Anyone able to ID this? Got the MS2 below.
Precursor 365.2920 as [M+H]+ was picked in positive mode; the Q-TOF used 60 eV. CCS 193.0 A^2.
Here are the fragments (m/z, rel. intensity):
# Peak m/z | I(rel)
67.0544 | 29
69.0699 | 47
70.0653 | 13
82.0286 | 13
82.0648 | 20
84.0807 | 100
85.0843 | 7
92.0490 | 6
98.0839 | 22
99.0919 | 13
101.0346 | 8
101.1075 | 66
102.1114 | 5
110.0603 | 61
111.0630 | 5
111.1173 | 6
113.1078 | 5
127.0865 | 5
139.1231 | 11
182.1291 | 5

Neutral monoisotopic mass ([M+H]+): 365.2920 - 1.0073 = 364.2847 Da
Candidates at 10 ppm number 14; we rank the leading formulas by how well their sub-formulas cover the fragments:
C20H36N4O2 +2.5 ppm, 96%
C16H32N10 +9.8 ppm, 81%
C13H33FN10O +6.7 ppm, 77%
C16H32N10 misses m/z 101.0346; C20H36N4O2 gets it as C3H5N2O2+.
Consensus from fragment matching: C20H36N4O2 (+2.5 ppm error, RDBE 5).
Taking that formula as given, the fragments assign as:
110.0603 C6H8NO+, loss of C14H29N3O
101.1075 C5H13N2+, loss of C15H24N2O2
98.0839 C5H10N2+, loss of C15H27N2O2
84.0807 C5H10N+, loss of C15H27N3O2; tetrahydropyridinium (piperidine type)
82.0648 C5H8N+, loss of C15H29N3O2
82.0286 C4H4NO+, loss of C16H33N3O
70.0653 C4H8N+, loss of C16H29N3O2
69.0699 C5H9+, loss of C15H28N4O2
67.0544 C5H7+, loss of C15H30N4O2
Fragment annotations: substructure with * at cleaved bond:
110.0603 *C(=O)N1CCC(*)CC1
101.1075 *N1CCN(C)CC1
98.0839 *N1CCN(C)CC1
82.0648 *C1CCN(*)CC1
Taken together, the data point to CC1CCCC(NC(=O)C(=O)N2CCC(N3CCN(C)CC3)CC2)CC1 (C20H36N4O2).
